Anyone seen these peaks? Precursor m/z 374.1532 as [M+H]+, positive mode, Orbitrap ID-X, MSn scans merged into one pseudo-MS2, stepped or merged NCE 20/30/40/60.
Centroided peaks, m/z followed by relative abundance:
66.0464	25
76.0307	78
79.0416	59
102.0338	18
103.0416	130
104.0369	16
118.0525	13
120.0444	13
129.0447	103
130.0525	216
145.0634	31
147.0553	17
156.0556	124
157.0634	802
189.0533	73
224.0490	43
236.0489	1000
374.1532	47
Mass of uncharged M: 373.1460
Precursor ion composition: C19H24N3O3S+
Which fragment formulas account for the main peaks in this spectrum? 236.0489 C10H10N3O2S+, 156.0556 C9H6N3+, 130.0525 C8H6N2+, 129.0447 C8H5N2+, 76.0307 C6H4+
Give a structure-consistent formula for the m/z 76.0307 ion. C6H4+
The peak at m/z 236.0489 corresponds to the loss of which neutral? C9H14O
What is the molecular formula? C19H23N3O3S
What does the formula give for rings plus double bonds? 10
Substructure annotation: sulfone; benzene ring; pyrimidine
Structure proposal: C1CC1C1N(c2ncnc3ccc(S(C)(=O)=O)cc23)CC12CCOCC2
